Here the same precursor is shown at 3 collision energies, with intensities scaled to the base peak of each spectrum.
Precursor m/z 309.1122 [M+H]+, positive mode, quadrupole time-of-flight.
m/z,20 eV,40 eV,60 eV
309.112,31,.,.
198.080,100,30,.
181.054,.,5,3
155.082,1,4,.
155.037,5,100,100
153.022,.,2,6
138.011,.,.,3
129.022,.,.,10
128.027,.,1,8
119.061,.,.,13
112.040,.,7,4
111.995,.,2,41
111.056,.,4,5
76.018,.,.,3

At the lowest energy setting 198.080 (C9H13ClN3+) is the base peak; at the highest, 155.037 (C7H8ClN2+) is.
1. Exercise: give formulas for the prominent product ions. 198.080 C9H13ClN3+, 155.037 C7H8ClN2+, 129.022 C5H6ClN2+, 119.061 C7H7N2+, 111.995 C5H3ClN+
2. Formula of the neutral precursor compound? C14H17ClN4O2
3. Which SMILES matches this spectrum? O=C1NCCC1C(=O)N1CCN(c2ccc(Cl)cn2)CC1
